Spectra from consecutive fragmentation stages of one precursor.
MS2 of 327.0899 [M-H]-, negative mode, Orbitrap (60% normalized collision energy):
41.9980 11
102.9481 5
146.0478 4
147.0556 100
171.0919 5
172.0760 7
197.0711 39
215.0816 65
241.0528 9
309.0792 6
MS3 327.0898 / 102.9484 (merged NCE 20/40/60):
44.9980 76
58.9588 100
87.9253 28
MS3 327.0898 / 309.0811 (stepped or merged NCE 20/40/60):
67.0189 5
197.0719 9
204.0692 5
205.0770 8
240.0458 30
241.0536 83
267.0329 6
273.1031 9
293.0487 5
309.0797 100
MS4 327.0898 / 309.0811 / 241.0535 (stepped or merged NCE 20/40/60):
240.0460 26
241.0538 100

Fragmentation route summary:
C18H16ClN2O2-, minus H2O gives C18H14ClN2O-, minus C4H4O gives C14H10ClN2-
Formula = C18H17ClN2O2
Smiles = C(=O)(Nc1cccc(NC(=O)c2cccc(Cl)c2)c1C)C1CC1
Name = 3-chloro-N-{3-[(cyclopropylcarbonyl)amino]-2-methylphenyl}benzamide
